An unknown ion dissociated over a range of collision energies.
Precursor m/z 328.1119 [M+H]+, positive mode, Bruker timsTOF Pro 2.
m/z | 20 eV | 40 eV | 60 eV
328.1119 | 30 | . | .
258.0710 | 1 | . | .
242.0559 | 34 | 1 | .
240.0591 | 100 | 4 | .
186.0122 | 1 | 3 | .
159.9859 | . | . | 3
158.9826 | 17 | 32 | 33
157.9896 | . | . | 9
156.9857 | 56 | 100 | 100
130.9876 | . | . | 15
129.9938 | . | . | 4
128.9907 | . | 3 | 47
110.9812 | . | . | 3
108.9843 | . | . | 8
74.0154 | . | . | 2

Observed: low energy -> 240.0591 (C12H12ClFNO+) base peak; high energy -> 156.9857 (C7H3ClFO+) base peak.
1. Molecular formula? C16H19ClFNO3
2. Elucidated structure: O=C(c1c(F)cccc1Cl)N1CCC(OC2CCOC2)CC1
